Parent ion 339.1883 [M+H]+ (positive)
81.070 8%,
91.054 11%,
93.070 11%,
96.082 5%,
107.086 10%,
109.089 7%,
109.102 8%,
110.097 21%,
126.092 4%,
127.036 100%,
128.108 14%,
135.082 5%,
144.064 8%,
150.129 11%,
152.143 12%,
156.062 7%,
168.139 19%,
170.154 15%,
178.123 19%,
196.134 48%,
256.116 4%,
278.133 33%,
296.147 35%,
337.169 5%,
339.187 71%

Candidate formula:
C18H24F2N2O2
Candidate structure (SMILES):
CN1CCC(C2OCCC2C(=O)NCc2cc(F)ccc2F)CC1
Name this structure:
(2R,3S)-N-[(2,5-difluorophenyl)methyl]-2-(1-methylpiperidin-4-yl)oxolane-3-carboxamide
Which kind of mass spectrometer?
Bruker timsTOF Pro 2
CE:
40 eV
CCS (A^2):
176.0
